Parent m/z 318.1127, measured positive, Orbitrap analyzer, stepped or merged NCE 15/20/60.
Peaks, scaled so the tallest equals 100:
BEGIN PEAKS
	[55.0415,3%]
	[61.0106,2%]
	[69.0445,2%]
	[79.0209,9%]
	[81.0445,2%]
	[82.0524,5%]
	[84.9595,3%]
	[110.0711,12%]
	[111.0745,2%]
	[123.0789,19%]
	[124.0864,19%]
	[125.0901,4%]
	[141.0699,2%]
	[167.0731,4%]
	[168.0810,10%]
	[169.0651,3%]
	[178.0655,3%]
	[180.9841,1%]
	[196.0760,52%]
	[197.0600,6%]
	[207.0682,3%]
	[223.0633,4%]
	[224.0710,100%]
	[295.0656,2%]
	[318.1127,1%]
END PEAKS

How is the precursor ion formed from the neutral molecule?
[M+H]+
Assigned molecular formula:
C20H15NO3
Identify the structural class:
Indoles and derivatives / Indolines
What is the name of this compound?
Oxyphenisatin
Please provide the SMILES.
O=C1Nc2ccccc2C1(c1ccc(O)cc1)c1ccc(O)cc1
